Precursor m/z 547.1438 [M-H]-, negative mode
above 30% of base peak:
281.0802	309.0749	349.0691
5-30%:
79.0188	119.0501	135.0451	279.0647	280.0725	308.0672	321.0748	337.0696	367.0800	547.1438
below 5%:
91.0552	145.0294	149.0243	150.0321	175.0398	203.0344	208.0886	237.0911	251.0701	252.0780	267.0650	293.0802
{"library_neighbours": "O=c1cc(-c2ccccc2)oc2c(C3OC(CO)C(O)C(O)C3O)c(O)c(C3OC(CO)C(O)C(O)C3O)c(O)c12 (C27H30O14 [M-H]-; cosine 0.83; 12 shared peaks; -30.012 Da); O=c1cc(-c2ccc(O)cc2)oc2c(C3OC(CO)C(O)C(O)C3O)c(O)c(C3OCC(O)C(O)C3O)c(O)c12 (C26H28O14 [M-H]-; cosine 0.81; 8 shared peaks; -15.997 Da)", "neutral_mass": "548.1530", "candidate_formulas": "C15H29F5N6O6S2 (+0.1 ppm), C17H33ClF3N2O10P (-0.5 ppm), C19H36ClF3O8S2 (+3.4 ppm), C26H28O13 (-3.5 ppm), C19H21F5N10O2S (+3.8 ppm); 332 CHNOPSFCl formulas within 5 ppm", "formula": "C26H28O13", "fragments": "367.0800 C20H15O7-; 349.0691 C20H13O6-; 337.0696 C19H13O6-; 309.0749 C18H13O5-; 281.0802 C17H13O4-; 280.0725 C17H12O4-; 279.0647 C17H11O4-; 79.0188 C5H3O-", "neutral_losses": "C6H12O6 (a hexose) to 367.0800", "class": "Phenylpropanoids and polyketides > Flavonoids > Flavonoid glycosides", "smiles": "O=c1cc(-c2ccccc2)oc2c(C3OCC(O)C(O)C3O)c(O)c(C3OC(CO)C(O)C(O)C3O)c(O)c12", "name": "Chrysin 6-C-glucoside 8-C-arabinoside", "main_family": "Lamiaceae", "instrument": "Orbitrap ID-X, MSn scans merged into one pseudo-MS2", "collision_energy": "NCE 20/40/45/60 merged"}
